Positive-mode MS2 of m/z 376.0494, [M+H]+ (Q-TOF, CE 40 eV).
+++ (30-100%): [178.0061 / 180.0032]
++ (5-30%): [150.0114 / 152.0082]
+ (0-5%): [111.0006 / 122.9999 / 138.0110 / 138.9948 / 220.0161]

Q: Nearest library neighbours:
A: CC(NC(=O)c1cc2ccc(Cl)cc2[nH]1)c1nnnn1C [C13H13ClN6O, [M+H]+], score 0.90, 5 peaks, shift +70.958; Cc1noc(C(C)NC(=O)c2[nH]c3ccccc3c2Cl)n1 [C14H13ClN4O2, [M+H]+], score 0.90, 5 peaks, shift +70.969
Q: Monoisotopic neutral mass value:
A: 375.0422
Q: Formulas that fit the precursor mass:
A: C17H11ClFN3O4 (-0.2 ppm), C14H8F2N7O2P (-6.4 ppm), C17H9F3N3O2P (+9.8 ppm); 163 CHNOPSFCl formulas within 10 ppm
Q: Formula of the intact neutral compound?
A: C17H11ClFN3O4
Q: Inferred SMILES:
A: Cc1onc(-c2ccccc2Cl)c1C(=O)Nc1cc([N+](=O)[O-])ccc1F
